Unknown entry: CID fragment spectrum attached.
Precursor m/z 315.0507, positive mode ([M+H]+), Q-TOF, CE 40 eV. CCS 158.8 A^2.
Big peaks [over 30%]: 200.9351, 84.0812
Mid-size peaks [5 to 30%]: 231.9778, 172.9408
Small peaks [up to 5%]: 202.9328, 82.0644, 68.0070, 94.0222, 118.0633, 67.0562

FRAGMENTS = 231.9778 C8H8BrFNO+; 200.9351 C7H3BrFO+; 172.9408 C6H3BrF+; 84.0812 C5H10N+
FORMULA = C13H16BrFN2O
RDBE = 6
NAME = 2-bromo-5-fluoro-N-methyl-N-(piperidin-4-yl)benzamide
SMILES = CN(C(=O)c1cc(F)ccc1Br)C1CCNCC1
